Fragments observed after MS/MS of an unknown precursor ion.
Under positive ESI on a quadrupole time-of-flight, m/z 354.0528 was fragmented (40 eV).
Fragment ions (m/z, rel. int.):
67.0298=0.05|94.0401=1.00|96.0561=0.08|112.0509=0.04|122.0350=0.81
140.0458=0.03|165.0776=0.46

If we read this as [M+H]+, the neutral should be 354.0528 - 1.0073 = 353.0455 Da.
Elemental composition C14H13Cl2N5O2 (+2.5 ppm, RDBE 10), picked from 128 formulas within 10 ppm.
How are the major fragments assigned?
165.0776 C7H9N4O+, loss of C7H5Cl2NO
122.0350 C5H4N3O+, loss of C9H10Cl2N2O
96.0561 C4H6N3+, loss of C10H8Cl2N2O2
94.0401 C4H4N3+, loss of C10H10Cl2N2O2
67.0298 C3H3N2+, loss of C11H11Cl2N3O2
The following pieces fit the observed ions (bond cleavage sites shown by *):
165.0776 *CN(C)C(=O)c1nccnc1N
122.0350 *C(=O)c1nccnc1N
96.0561 *c1nccnc1N
94.0401 *c1nccnc1N
The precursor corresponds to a C14H13Cl2N5O2 species with structure CN(CC(=O)Nc1ccc(Cl)c(Cl)c1)C(=O)c1nccnc1N.
